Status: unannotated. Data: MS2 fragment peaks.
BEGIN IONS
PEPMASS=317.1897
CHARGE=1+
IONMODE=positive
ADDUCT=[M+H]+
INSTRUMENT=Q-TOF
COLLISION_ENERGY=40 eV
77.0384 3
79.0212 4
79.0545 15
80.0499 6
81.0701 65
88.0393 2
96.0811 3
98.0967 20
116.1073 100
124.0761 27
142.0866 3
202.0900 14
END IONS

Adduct [M+H]+ -> M = 317.1897 - 1.0073 = 316.1824 Da
Searched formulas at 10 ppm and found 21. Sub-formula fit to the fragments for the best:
C13H22F2N6O +0.3 ppm, 100%
C15H28N2O3S +1.1 ppm, 100%
C11H24N8OS +9.6 ppm, 100%
While C15H28N2O3S and C13H22F2N6O explain an equal share of the peaks, the assignment goes to C15H28N2O3S (+1.1 ppm, RDBE 3).
Subformula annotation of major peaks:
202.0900 C9H16NO2S+, loss of C6H13NO
124.0761 C7H10NO+, loss of C8H19NO2S
116.1073 C6H14NO+, loss of C9H15NO2S
98.0967 C6H12N+, loss of C9H17NO3S
81.0701 C6H9+, loss of C9H20N2O3S
80.0499 C5H6N+, loss of C10H23NO3S
79.0545 C6H7+, loss of C9H22N2O3S
Likely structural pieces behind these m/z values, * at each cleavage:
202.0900 *C(=O)NC1CCCCC1S(=O)CC
116.1073 *N1CCCC(CO)C1
81.0701 *C1CCCCC1*
80.0499 *C1CCCN(*)C1
Everything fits N-[2-(ethanesulfinyl)cyclohexyl]-3-(hydroxymethyl)piperidine-1-carboxamide, C15H28N2O3S, SMILES CCS(=O)C1CCCCC1NC(=O)N1CCCC(CO)C1.
